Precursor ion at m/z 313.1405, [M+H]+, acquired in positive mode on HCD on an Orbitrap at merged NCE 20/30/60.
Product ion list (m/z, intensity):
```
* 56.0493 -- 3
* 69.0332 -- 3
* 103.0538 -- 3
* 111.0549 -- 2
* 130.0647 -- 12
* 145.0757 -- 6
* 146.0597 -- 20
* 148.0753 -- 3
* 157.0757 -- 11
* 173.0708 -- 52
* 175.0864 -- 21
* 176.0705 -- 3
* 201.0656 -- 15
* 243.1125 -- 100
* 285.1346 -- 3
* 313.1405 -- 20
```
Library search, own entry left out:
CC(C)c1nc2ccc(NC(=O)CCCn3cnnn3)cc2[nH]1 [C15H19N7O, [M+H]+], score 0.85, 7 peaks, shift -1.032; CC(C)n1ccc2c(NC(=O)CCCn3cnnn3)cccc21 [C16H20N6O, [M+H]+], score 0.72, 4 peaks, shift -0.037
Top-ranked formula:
C15H16N6O2
Connectivity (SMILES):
Cc1cc(=O)[nH]c2cc(NC(=O)CCCn3cnnn3)ccc12
